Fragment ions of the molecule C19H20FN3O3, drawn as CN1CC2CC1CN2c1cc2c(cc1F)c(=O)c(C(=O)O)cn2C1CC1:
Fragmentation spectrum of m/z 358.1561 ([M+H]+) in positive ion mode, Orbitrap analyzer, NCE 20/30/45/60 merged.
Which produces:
strong (>30%): 96.0806 314.1661 358.1557
medium (5-30%): 68.0492 70.0649 81.0570 82.0648 94.0649 202.0659 215.0613 229.0769 231.0926 245.1082 257.1080 271.1238 283.1239
